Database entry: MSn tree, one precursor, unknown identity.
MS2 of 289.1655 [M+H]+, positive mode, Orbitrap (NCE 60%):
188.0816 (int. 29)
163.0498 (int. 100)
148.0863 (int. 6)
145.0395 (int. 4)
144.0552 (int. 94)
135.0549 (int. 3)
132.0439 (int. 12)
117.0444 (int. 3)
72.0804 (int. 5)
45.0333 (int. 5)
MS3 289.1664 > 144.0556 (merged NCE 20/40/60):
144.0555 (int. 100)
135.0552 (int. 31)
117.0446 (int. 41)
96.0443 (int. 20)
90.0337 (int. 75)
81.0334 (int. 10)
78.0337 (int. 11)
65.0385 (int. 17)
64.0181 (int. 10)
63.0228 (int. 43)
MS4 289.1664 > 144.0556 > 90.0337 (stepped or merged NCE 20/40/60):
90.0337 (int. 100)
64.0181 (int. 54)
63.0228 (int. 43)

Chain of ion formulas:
C15H21N4O2+ -(C7H15NO2)-> C8H6N3+ -(C2H2N2)-> C6H4N+
- What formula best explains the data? C15H20N4O2
- In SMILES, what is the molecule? CC1COCCN1CCNC(=O)c1cn2ccccc2n1
